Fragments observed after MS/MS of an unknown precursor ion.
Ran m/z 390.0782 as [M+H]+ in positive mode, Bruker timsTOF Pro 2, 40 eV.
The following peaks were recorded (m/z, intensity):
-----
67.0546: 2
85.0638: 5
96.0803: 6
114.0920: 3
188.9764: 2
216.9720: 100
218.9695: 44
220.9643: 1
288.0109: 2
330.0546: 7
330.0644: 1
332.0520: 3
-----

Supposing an [M+H]+ ion, M works out to 390.0782 - 1.0073 = 389.0709 Da.
179 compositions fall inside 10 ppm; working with C16H20ClNO6S (+2.4 ppm; RDBE 7).
Fragment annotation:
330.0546 C14H17ClNO4S+, loss of acetic acid (C2H4O2)
216.9720 C8H6ClO3S+, loss of C8H15NO3
96.0803 C6H10N+, loss of C10H11ClO6S
85.0638 C5H9O+, loss of C11H12ClNO5S
Result: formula C16H20ClNO6S, SMILES CS(=O)(=O)c1ccc(Cl)c(C(=O)N(CCC(=O)O)CC2CCCO2)c1
